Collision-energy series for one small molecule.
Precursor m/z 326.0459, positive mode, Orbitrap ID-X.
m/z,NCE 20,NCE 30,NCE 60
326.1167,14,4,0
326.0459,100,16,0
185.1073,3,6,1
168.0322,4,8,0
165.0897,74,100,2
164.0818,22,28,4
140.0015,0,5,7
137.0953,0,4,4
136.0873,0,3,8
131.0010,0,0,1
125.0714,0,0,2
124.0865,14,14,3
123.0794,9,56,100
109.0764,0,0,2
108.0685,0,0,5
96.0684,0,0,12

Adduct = [M+H]+
Formula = C14H13Cl2N3O2
Smiles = Cc1cc(C)nc(NC(=O)COc2ccc(Cl)cc2Cl)n1
